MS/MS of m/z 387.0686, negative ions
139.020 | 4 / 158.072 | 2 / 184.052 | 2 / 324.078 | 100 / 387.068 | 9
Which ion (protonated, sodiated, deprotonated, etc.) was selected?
[M-H]-
Possible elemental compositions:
C18H17ClN4O2S (-0.5 ppm), C11H8F4N10O2 (-2.3 ppm), C12H22Cl2N4O4S (+5.1 ppm); 208 CHNOPSFCl formulas within 10 ppm
Suggest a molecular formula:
C18H17ClN4O2S
Q: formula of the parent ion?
C18H16ClN4O2S-
Inferred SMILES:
C(=O)(Nc1ccc(Cl)c(CS(C)=O)c1)c1cnn(-c2ccccn2)c1C
Which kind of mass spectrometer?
Bruker timsTOF Pro 2
Collision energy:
20 eV
Collision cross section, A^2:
207.0
